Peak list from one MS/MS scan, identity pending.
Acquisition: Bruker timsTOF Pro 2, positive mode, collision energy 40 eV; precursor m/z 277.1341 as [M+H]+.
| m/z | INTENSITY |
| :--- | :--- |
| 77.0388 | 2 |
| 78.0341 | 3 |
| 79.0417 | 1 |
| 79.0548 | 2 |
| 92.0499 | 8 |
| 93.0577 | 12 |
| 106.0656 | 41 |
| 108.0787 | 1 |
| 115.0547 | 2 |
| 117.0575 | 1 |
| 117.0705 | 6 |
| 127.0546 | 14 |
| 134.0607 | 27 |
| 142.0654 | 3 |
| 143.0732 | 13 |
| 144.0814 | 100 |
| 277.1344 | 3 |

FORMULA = C18H16N2O
SMILES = O=C(CCc1cccnc1)Nc1cccc2ccccc12
